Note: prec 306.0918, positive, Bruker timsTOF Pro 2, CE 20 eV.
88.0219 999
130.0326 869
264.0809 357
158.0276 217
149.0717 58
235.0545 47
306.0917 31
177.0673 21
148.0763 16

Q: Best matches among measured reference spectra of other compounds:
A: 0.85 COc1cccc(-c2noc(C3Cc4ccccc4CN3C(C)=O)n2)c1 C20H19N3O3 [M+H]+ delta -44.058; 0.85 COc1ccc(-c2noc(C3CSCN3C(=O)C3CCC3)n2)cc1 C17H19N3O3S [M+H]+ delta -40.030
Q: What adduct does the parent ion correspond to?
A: [M+H]+
Q: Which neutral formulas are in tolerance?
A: C9H10F3N7O2 (-0.9 ppm), C14H15N3O3S (+3.6 ppm), C9H22Cl2N3O2P (+6.1 ppm); 56 CHNOPSFCl formulas within 10 ppm
Q: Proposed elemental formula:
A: C14H15N3O3S
Q: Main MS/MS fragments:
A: 264.0809 C12H14N3O2S+; 235.0545 C11H11N2O2S+; 149.0717 C8H9N2O+; 130.0326 C5H8NOS+; 88.0219 C3H6NS+
Q: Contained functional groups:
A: amide; methoxy; thioether; benzene ring
Q: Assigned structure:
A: COc1ccccc1-c1noc(C2CSCN2C(C)=O)n1
Q: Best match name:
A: 1-{4-[3-(2-methoxyphenyl)-1,2,4-oxadiazol-5-yl]-1,3-thiazolidin-3-yl}ethan-1-one
